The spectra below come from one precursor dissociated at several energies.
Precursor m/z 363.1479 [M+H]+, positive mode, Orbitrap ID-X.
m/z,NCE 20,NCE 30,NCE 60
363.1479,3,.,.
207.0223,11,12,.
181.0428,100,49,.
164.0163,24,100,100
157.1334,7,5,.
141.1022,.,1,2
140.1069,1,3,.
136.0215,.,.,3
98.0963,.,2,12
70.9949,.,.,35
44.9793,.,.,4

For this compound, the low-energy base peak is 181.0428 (C8H9N2OS+) and the high-energy base peak is 164.0163 (C8H6NOS+).
Question: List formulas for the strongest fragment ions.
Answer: 207.0223 C9H7N2O2S+, 181.0428 C8H9N2OS+, 164.0163 C8H6NOS+, 98.0963 C6H12N+
Question: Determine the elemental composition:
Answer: C17H22N4O3S
Question: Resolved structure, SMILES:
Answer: CC(=O)N1CCC(CNC(=O)NCc2csc(-c3ccco3)n2)CC1
